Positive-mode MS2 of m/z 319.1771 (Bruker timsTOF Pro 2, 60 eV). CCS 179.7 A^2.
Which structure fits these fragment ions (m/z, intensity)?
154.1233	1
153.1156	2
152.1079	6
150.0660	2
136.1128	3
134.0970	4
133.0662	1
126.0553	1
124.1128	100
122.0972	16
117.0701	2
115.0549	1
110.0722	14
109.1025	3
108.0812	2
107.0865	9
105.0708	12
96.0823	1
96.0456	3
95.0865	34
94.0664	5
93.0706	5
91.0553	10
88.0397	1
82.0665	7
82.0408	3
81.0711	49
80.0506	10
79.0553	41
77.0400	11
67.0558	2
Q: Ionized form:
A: [M+H]+
Q: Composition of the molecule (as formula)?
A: C16H22N4O3
Q: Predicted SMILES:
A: O=C(O)C1CC2CCCCC2N1C(=O)Cn1cc(C2CC2)nn1
Q: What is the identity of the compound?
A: 1-[2-(4-cyclopropyl-1H-1,2,3-triazol-1-yl)acetyl]-octahydro-1H-indole-2-carboxylic acid
